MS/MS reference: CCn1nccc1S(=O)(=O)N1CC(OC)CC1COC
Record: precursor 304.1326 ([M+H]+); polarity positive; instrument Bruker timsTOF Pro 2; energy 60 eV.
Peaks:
masses = [68.051,70.066,80.050,81.045,82.042,82.067,83.025,83.063,86.061,87.002,96.046,98.061,99.002,109.076,111.056,113.083,114.997,119.062,130.992,159.023];
heights = [29,6,55,4,4,24,9,7,5,6,6,100,8,5,20,3,20,3,52,4];
